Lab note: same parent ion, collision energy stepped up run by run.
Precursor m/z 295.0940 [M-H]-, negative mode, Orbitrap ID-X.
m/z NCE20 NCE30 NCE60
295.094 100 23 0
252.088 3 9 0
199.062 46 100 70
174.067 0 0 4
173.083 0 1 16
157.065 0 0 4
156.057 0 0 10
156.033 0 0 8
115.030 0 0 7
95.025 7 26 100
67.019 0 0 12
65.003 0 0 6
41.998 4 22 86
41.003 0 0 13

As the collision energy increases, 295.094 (C14H11N6O2-) gives way to 95.025 (C4H3N2O-) as the dominant ion.
Question: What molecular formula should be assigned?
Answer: C14H12N6O2
Question: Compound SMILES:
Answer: Cc1nc(-c2cccc(NC(=O)c3ccc(=O)[nH]n3)c2)n[nH]1
